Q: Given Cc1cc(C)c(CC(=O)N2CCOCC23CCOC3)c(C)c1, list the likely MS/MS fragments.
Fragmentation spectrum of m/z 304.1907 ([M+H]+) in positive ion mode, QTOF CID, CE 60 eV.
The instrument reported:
133.102 | 100 <C10H13+>; 131.086 | 7 <C10H11+>; 118.078 | 13 <C9H10+>; 117.071 | 16 <C9H9+>; 115.055 | 13 <C9H7+>; 105.071 | 39 <C8H9+>; 103.055 | 6 <C8H7+>; 93.071 | 4 <C7H9+>; 91.055 | 23 <C7H7+>; 79.055 | 5 <C6H7+>; 77.039 | 8 <C6H5+>
CCS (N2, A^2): 169.6
